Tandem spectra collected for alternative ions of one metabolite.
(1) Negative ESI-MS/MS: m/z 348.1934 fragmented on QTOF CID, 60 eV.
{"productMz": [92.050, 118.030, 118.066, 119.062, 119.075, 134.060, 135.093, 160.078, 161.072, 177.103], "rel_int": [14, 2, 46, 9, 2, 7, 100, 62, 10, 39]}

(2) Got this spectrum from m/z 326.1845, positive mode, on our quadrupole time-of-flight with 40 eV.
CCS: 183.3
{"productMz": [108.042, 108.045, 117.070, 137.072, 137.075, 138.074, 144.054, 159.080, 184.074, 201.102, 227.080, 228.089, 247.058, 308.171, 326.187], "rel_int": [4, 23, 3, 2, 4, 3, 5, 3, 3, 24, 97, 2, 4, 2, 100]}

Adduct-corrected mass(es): 303.1952 from 348.1934 as [M+HCOO]-, 303.1953 from 326.1845 as [M+Na]+.
Q: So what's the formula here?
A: C17H25N3O2
Q: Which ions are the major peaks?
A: from the [M+Na]+ precursor, 227.080 C11H12N2NaO2+, 201.102 C12H13N2O+, 184.074 C10H11NNaO+, 108.045 C6H6NO+, 108.042 C4H7NNaO+
Q: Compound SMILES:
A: CC(=O)Nc1cccc(C(C)NC(=O)NC2CCCCC2)c1
